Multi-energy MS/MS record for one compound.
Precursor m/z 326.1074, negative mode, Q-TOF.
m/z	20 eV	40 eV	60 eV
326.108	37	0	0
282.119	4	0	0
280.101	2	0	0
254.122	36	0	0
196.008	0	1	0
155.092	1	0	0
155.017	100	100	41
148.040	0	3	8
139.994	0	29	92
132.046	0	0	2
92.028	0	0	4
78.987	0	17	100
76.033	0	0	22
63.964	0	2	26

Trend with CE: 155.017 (C7H7O2S-) dominant early, 78.987 (CH3O2S-) dominant late.
ADDUCT	[M-H]-
FRAGMENTS	254.122 C13H20NO2S-; 155.017 C7H7O2S-; 139.994 C6H4O2S-; 78.987 CH3O2S-; 76.033 C6H4-; 63.964 O2S-
FORMULA	C15H21NO5S
SMILES	CC(C)(C)CN(CC(=O)O)C(=O)c1ccc(S(C)(=O)=O)cc1
